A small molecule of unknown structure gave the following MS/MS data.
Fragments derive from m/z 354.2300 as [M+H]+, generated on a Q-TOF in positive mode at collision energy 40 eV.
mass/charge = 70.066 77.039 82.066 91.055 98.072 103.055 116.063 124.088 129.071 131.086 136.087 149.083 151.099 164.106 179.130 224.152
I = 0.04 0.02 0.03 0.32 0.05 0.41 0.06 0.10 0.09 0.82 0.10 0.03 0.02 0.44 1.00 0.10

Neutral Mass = 353.2216
Fragments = 179.130 C9H15N4+; 164.106 C10H14NO+; 131.086 C10H11+; 103.055 C8H7+; 91.055 C7H7+
Formula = C20H27N5O
Rdbe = 10
Groups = amide, tertiary amine, aniline nitrogen, benzene ring, piperazine, pyrazole
Smiles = Cc1cc(N2CCN(CC(=O)NC3(c4ccccc4)CCC3)CC2)n[nH]1
Name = 2-[4-(5-methyl-1H-pyrazol-3-yl)piperazin-1-yl]-N-(1-phenylcyclobutyl)acetamide
